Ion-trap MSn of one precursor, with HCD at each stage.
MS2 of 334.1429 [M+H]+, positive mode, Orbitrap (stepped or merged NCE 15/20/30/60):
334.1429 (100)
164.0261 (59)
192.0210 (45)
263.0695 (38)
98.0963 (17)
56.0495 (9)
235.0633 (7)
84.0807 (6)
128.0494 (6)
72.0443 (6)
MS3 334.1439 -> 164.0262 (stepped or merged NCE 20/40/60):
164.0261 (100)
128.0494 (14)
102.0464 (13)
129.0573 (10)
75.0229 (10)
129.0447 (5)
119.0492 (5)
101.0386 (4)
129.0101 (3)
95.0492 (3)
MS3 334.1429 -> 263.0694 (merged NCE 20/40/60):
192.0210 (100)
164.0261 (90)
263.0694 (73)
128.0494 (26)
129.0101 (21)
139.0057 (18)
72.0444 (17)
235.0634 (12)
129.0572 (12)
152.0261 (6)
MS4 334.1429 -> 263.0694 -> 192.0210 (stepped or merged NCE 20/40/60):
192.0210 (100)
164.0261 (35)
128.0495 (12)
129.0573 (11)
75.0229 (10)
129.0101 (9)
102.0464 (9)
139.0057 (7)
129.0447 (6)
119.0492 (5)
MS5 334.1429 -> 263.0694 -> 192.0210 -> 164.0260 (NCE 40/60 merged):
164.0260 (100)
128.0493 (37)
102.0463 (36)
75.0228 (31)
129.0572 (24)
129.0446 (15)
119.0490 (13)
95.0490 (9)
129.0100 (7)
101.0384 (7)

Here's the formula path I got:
C16H21ClN5O+ -(C4H9N)-> C12H12ClN4O+
{"formula": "C16H20ClN5O", "smiles": "Cc1c(C(=O)NCCN2CCCC2)nnn1-c1cccc(Cl)c1"}
